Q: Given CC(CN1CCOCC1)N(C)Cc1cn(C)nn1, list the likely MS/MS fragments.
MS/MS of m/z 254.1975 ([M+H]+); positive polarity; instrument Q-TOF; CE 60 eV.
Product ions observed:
MZ RelativeIntensity Ion
128.108 100 C7H14NO+
84.082 35 C5H10N+
82.066 18 C5H8N+
86.061 17 C4H8NO+
97.077 10 C5H9N2+
98.061 8 C5H8NO+
100.077 8 C5H10NO+
98.097 7 C6H12N+
126.092 6 C7H12NO+
113.084 6 C4H9N4+
109.077 5 C6H9N2+
83.074 5 C5H9N+
96.082 4 C6H10N+
80.050 4 C5H6N+
86.098 4 C5H12N+
112.076 4 C6H10NO+
